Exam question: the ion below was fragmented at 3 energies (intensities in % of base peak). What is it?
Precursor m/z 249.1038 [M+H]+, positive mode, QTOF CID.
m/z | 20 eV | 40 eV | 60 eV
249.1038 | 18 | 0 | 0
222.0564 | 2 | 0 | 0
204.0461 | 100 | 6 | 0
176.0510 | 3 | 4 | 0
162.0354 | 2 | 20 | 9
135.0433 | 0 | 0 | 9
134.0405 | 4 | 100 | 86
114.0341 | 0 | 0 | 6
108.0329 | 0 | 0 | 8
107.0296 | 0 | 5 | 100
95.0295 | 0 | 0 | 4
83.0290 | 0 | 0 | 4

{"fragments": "204.0461 C11H7FNO2+; 162.0354 C9H5FNO+; 134.0405 C8H5FN+", "formula": "C13H13FN2O2", "smiles": "c1(-c2ccccc2F)nc(C(=O)N(C)C)c(C)o1"}
